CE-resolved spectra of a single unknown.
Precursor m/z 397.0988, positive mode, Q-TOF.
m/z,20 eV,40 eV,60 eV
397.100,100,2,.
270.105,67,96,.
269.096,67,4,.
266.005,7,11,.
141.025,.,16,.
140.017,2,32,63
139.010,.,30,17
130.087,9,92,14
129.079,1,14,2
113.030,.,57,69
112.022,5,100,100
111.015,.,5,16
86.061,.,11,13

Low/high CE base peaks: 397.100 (C18H22ClN2O4S+) / 112.022 (C5H6NS+).
adduct: [M+H]+
formula: C18H21ClN2O4S
smiles: Cc1nc(COc2ccc(Cl)cc2)sc1C(=O)N1CC(CO)OCC1C
